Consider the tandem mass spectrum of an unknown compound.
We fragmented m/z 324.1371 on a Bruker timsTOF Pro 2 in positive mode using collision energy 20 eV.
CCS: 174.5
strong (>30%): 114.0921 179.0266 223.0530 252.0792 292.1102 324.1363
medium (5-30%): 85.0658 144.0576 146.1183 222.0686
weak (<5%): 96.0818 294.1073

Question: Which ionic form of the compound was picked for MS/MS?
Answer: [M+H]+
Question: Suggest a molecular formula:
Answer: C17H22ClNO3
Question: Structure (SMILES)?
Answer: COCC1(C)CN(C(=O)C2CC2c2cccc(Cl)c2)CCO1
